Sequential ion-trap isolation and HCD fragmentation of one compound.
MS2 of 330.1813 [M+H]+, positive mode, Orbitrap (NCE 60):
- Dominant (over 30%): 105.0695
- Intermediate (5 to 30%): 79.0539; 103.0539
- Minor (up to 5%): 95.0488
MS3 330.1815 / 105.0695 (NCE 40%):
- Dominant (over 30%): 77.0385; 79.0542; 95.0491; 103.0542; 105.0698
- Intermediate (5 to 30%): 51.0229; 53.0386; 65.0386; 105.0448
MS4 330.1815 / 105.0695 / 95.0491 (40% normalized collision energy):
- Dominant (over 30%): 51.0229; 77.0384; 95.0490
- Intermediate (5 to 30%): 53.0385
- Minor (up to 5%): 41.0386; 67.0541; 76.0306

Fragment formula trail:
C18H24N3O3+, minus C10H15N3O3 gives C8H9+
{"formula": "C18H23N3O3", "smiles": "Cc1ccccc1CNC1CC(Cn2cc(C(=O)O)cn2)CC1O"}
